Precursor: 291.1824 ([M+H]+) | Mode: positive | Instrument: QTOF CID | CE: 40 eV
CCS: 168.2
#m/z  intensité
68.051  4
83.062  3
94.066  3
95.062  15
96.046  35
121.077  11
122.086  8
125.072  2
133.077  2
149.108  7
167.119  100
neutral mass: 290.1743
formula: C15H22N4O2
fragments: 167.119 C9H15N2O+, 96.046 C5H6NO+, 95.062 C5H7N2+
smiles: Cc1nocc1CNCC1CCCOC1c1ccnn1C
name: [(3-methyl-1,2-oxazol-4-yl)methyl]({[(2R,3S)-2-(1-methyl-1H-pyrazol-5-yl)oxan-3-yl]methyl})amine
